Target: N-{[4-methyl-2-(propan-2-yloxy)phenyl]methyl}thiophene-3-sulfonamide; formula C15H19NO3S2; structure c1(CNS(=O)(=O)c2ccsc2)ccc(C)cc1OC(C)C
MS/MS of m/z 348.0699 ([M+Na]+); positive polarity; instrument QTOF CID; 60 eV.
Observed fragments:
ions <- data.frame(Mz = c(77.039, 79.055, 91.055, 91.060, 93.071, 103.055, 105.070, 121.065, 132.081, 172.113, 218.117),
  intensity = c(26, 6, 9, 4, 11, 3, 6, 100, 2, 3, 2),
  ann = c("C6H5+", "C6H7+", "C7H7+", NA, "C7H9+", "C8H7+", "C8H9+", "C8H9O+", "C9H10N+", NA, NA))
CCS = 178.5
